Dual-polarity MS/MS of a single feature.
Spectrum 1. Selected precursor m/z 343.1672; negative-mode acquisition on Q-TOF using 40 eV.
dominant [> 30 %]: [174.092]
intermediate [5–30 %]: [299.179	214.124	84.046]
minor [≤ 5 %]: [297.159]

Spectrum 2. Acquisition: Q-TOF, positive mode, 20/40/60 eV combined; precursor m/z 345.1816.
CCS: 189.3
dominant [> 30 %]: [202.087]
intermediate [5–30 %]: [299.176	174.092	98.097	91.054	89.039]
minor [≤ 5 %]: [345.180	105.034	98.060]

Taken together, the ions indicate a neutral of 344.1745 from 343.1672 as [M-H]-; 344.1743 from 345.1816 as [M+H]+.
- Provide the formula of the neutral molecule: C19H24N2O4
- Which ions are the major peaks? from the [M-H]- precursor, 299.179 C18H23N2O2-; 297.159 C18H21N2O2-; 214.124 C14H16NO-; 174.092 C11H12NO-; 84.046 C4H6NO-
- Putative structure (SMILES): O=C(NC1(C(=O)O)CCCCC1)c1ccc(CN2CCCC2=O)cc1
